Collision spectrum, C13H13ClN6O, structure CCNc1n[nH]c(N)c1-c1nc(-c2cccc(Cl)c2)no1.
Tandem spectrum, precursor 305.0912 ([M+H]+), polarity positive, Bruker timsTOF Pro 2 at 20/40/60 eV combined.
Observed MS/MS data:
above 30% of base peak: 135.0671, 153.0777, 277.0603, 305.0923. 5-30%: 125.0463, 151.0621, 260.0342, 276.0526.
CCS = 176.3
